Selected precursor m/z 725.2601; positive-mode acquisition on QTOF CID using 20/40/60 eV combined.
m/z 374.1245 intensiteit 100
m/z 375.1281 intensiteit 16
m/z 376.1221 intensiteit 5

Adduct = [2M+Na]+
Formula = C17H22ClN3O3
